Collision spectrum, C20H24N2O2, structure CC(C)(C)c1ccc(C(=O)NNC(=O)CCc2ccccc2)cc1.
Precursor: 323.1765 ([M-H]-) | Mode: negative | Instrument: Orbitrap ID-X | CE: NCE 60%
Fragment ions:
# > 30 %
191.119 [C11H15N2O-]
# 5–30 %
41.998 [CNO-], 57.009 [CHN2O-]
